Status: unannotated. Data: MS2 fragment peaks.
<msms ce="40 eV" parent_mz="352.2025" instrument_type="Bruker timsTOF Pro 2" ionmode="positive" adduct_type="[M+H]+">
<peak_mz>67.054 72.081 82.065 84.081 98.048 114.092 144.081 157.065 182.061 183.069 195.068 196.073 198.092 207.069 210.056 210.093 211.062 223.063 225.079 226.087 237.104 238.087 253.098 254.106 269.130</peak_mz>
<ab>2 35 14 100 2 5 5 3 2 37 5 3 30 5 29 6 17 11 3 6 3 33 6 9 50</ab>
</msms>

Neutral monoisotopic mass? 351.1947
Which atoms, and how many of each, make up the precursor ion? C21H26N3O2+
Top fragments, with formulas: 269.130 C16H17N2O2+, 238.087 C15H12NO2+, 211.062 C13H9NO2+, 210.056 C13H8NO2+, 198.092 C13H12NO+, 183.069 C12H9NO+, 84.081 C5H10N+, 72.081 C4H10N+
What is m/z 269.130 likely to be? C16H17N2O2+
Precursor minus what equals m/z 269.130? C5H9N
Which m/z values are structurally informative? 84.081 = tetrahydropyridinium (piperidine type)
What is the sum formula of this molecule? C21H25N3O2
Unsaturation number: 11
Which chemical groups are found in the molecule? methoxy, secondary amine, tertiary amine, benzene ring, piperidine
Candidate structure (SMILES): c1cc(OC)c(-c2cc(CN(C)C3CCNCC3)on2)c2ccccc12
